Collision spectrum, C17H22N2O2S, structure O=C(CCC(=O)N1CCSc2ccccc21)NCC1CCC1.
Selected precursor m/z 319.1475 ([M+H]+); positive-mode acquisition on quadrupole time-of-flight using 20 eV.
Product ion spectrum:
peak_mz	Abund
100.0398	12
168.1027	100
234.0593	20
